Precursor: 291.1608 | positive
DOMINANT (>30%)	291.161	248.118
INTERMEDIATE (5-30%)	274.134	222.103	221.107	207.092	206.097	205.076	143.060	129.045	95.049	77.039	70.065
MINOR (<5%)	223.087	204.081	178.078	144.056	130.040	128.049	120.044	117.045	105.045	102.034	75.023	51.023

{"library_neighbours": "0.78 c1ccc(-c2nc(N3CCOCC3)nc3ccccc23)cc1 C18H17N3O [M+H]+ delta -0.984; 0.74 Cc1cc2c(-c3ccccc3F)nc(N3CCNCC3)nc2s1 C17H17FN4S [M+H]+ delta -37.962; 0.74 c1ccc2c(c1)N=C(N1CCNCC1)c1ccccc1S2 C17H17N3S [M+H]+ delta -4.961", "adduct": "[M+H]+", "candidate_formulas": "C18H18N4 (+1.3 ppm), C10H19F5N4 (+1.8 ppm), C14H23FO5 (+2.0 ppm), C15H19FN4O (-2.6 ppm), C8H16F2N10 (+2.7 ppm); 8 CHNOPSFCl formulas within 5 ppm", "formula": "C18H18N4", "fragments": "248.118 C16H14N3+, 205.076 C14H9N2+, 77.039 C6H5+", "groups": "secondary amine; benzene ring; piperazine; pyrimidine", "smiles": "c1ccc(-c2nc(N3CCNCC3)nc3ccccc23)cc1", "instrument": "Orbitrap ID-X, MSn scans merged into one pseudo-MS2", "collision_energy": "merged NCE 20/40/45/60"}
